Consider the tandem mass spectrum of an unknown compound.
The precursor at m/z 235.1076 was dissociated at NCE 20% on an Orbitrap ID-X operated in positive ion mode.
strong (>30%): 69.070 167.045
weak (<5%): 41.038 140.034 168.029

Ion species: [M+H]+. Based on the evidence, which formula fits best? C12H14N2O3. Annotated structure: CC1(NC(=O)c2cccc(C(=O)O)n2)CCC1.
